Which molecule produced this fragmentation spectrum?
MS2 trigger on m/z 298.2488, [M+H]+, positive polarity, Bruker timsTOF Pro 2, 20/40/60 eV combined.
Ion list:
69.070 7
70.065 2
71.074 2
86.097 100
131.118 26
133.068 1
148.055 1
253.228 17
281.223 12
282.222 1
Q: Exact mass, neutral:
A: 297.2416
Q: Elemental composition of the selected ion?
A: C16H32N3O2+
Q: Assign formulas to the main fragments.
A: 281.223 C16H29N2O2+, 253.228 C15H29N2O+, 131.118 C6H15N2O+, 86.097 C5H12N+, 69.070 C5H9+
Q: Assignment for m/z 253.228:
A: C15H29N2O+
Q: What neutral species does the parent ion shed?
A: H3N (ammonia) to 281.223, CH3NO (formamide (or NH3 + CO)) to 253.228
Q: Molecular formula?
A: C16H31N3O2
Q: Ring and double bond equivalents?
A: 3
Q: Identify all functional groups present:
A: amide, urea, long alkyl chain
Q: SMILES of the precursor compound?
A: NC(=O)C(NC(=O)NCC1CCCCCCC1)C(C)(C)C
